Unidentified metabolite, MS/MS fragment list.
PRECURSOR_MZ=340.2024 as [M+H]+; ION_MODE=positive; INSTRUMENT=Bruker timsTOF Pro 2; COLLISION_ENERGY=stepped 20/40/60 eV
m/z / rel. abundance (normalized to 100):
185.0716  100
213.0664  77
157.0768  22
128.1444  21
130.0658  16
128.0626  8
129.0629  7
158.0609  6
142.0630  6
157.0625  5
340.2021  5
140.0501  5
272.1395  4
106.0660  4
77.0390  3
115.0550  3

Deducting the [M+H]+ adduct from the precursor gives 340.2024 - 1.0073 = 339.1951 Da.
We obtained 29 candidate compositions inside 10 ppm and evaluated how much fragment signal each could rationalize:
C20H25N3O2 +1.3 ppm, 94%
C10H23F2N9O2 +2.5 ppm, 74%
C15H26ClN7 +3.8 ppm, 84%
Best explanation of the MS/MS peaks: C20H25N3O2 (+1.3 ppm, RDBE 10).
How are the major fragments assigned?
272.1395 C15H18N3O2+, loss of C5H8
213.0664 C12H9N2O2+, loss of C8H17N
185.0716 C11H9N2O+, loss of C9H17NO
157.0768 C10H9N2+, loss of C10H17NO2
128.1444 C8H18N+, loss of C12H8N2O2
106.0660 C7H8N+, loss of C13H18N2O2
77.0390 C6H5+, loss of C14H21N3O2; phenyl
ID: CC1CC1CN(C(=O)Cn1nc(-c2ccccc2)ccc1=O)C(C)C  FORMULA: C20H25N3O2
